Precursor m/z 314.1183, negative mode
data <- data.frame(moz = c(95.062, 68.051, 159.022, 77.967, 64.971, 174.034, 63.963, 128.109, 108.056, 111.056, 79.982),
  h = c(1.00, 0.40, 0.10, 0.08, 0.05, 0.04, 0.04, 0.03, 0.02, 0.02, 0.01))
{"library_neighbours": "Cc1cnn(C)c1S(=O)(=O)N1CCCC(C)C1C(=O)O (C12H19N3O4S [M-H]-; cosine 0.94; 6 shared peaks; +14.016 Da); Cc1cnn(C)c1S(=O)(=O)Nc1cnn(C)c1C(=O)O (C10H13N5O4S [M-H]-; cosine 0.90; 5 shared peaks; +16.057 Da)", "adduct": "[M-H]-", "neutral_mass": "315.1253", "candidate_formulas": "C13H21N3O4S (+0.9 ppm), C12H19FN5O2P (-1.5 ppm), C10H22FN3O5S (-2.7 ppm), C11H24ClFN3O2P (-7.3 ppm); 46 CHNOPSFCl formulas within 10 ppm", "formula": "C13H21N3O4S", "fragments": "174.034 C5H8N3O2S-, 95.062 C5H7N2-, 77.967 NO2S-, 68.051 C4H6N-, 64.971 HO2S-", "smiles": "C1CCCN(S(=O)(=O)c2c(C)cnn2C)C(C(=O)O)CC1", "instrument": "Bruker timsTOF Pro 2", "collision_energy": "60 eV", "ccs": "167.2"}
